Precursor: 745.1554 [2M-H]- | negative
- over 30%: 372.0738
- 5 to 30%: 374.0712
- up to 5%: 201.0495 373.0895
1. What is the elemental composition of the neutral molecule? C16H15ClF3N3O2
2. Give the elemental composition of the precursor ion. C32H29Cl2F6N6O4-
3. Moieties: amide, lactam, benzene ring, indole, trifluoromethyl, aryl chloride
4. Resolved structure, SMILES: O=C(NC1CCCN(CC(F)(F)F)C1=O)c1cc2cc(Cl)ccc2[nH]1
5. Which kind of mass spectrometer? Bruker timsTOF Pro 2
6. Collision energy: stepped 20/40/60 eV
7. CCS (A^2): 246.6
